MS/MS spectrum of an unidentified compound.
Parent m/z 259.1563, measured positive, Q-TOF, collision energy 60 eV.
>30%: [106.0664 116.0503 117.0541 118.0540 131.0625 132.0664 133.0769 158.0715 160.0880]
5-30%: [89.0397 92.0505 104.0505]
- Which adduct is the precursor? [M+H]+
- Molecular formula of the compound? C14H18N4O
- Predicted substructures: amide; aniline nitrogen; benzene ring; piperazine; pyrazole
- Name: 1-[4-(1H-indazol-4-yl)piperazin-1-yl]propan-1-one
- Structure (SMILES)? CCC(=O)N1CCN(c2cccc3[nH]ncc23)CC1
